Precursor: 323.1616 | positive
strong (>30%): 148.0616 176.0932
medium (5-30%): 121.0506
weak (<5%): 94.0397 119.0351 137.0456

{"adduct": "[M+H]+", "formula": "C17H18N6O", "precursor_ion": "C17H19N6O+", "fragments": "176.0932 C8H10N5+, 148.0616 C6H6N5+, 121.0506 C5H5N4+, 119.0351 C5H3N4+", "rdbe": "12", "groups": "amide; benzene ring; imidazole; pyrimidine", "smiles": "CCn1cnc2c(NCC(=O)N3CCc4ccccc43)ncnc21", "instrument": "Orbitrap ID-X", "collision_energy": "NCE 60%"}
